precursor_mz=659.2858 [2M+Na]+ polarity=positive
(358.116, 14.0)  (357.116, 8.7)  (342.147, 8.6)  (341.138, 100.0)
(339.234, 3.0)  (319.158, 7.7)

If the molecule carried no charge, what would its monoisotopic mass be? 318.1481. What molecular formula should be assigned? C19H18N4O. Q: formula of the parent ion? C38H36N8NaO2+. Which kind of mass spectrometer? Bruker timsTOF Pro 2. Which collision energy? 20 eV. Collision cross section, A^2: 257.6.
